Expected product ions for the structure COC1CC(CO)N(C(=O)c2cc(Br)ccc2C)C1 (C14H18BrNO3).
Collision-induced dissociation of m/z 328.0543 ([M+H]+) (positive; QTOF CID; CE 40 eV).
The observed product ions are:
89.0388	24	C7H5+
90.0470	54	C7H6+
114.0919	25	C6H12NO+
168.9657	760	C7H6Br+
196.9609	999	C8H6BrO+
CCS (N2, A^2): 165.3
